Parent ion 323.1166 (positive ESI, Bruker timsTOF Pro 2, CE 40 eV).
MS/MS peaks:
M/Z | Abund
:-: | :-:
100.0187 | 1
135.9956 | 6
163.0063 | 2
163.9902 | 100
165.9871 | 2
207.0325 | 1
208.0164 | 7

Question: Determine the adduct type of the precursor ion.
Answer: [M+H]+
Question: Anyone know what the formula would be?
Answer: C16H19ClN2O3
Question: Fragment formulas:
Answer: 208.0164 C10H7ClNO2+, 163.9902 C8H3ClNO+, 135.9956 C7H3ClN+
Question: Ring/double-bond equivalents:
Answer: 8
Question: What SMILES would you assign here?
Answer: C(=O)(c1cc(C#N)ccc1Cl)N1CCOC(COC(C)C)C1
